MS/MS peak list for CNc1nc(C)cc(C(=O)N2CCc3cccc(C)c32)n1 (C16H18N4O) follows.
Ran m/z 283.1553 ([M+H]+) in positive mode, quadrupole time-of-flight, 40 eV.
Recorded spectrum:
        mz    rel_int      label
--------------------------------
   81.0458        319
   95.0612        999    C5H7N2+
  117.0581         45     C8H7N+
  118.0652         37     C8H8N+
  122.0720        896    C6H8N3+
  123.0794        302
  124.0870         89   C6H10N3+
  132.0818        191    C9H10N+
  133.0889        146    C9H11N+
  192.0812         28
  210.0938        104
  239.1292         39  C14H15N4+
Ion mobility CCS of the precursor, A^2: 170.6
